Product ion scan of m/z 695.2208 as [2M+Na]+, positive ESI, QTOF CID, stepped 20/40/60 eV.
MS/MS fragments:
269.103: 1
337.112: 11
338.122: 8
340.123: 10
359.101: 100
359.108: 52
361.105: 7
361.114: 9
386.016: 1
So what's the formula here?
C16H20N2O4S
